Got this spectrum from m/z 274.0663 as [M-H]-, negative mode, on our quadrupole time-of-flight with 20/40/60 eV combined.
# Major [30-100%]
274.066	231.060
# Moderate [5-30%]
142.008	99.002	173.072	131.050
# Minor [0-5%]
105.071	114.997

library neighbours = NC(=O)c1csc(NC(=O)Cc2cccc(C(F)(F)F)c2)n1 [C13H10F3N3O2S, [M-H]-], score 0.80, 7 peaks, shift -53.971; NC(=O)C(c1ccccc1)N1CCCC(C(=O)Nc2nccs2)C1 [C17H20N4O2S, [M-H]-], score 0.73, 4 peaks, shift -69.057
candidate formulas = C13H13N3O2S (+2.6 ppm), C8H14ClN7S (+5.8 ppm), C8H19FNO4PS (-7.5 ppm); 34 CHNOPSFCl formulas within 10 ppm
formula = C13H13N3O2S
fragments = 231.060 C12H11N2OS-; 142.008 C4H4N3OS-; 131.050 C9H7O-; 99.002 C3H3N2S-
smiles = Cc1ccccc1CC(=O)Nc1nc(C(N)=O)cs1
name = 2-[2-(2-methylphenyl)acetamido]-1,3-thiazole-4-carboxamide
